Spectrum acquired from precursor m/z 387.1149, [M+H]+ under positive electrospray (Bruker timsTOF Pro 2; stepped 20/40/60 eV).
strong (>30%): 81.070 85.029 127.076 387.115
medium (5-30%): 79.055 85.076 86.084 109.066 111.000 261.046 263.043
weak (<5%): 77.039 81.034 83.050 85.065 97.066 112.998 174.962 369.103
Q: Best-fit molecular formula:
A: C17H23ClN2O4S
Q: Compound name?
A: 1-[4-(3-chlorobenzenesulfonyl)piperazin-1-yl]-3-(oxolan-2-yl)propan-1-one
Q: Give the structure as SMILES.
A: O=C(CCC1CCCO1)N1CCN(S(=O)(=O)c2cccc(Cl)c2)CC1
